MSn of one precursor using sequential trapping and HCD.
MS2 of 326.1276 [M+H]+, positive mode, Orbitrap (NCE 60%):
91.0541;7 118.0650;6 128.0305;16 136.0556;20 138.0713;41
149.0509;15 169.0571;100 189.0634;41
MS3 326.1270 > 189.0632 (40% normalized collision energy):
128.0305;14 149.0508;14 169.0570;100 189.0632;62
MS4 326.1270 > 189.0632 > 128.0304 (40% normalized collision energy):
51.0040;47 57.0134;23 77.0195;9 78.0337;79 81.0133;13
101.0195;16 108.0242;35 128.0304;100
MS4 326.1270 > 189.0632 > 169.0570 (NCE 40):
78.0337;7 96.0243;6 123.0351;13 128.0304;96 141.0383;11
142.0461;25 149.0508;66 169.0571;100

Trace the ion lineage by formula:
C16H16F4N3+ -(C8H8FN)-> C8H8F3N2+ -(C2H4FN)-> C6H4F2N+
C16H16F4N3+ -(C8H8FN)-> C8H8F3N2+ -(FH)-> C8H7F2N2+
formula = C16H15F4N3
smiles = c1ccc(C(F)(F)F)c(N2CCN(c3ccc(F)cc3)CC2)n1
